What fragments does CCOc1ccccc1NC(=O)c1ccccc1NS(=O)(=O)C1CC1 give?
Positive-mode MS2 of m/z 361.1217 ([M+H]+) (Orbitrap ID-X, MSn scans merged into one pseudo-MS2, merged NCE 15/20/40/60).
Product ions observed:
BIG PEAKS at m/z 109.0523 [C6H7NO+] 110.0601 [C6H8NO+] 138.0913 [C8H12NO+] 160.0758 165.9959 [C7H4NO2S+] 224.0379 [C10H10NO3S+].
MID-SIZE PEAKS at m/z 41.0386 [C3H5+] 65.0386 [C5H5+] 80.0495 [C5H6N+] 92.0257 [C6H4O+] 132.0444 [C8H6NO+] 132.0808.
